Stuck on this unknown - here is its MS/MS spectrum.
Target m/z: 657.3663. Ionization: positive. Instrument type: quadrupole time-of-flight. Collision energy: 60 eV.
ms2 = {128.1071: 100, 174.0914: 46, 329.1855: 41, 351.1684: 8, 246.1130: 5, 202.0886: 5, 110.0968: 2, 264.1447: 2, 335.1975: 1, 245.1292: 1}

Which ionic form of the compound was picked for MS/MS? [2M+H]+
Based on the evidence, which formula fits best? C19H24N2O3
Write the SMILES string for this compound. O=C1CCCN1c1ccc(CC(=O)N2CCOC3CCCC32)cc1
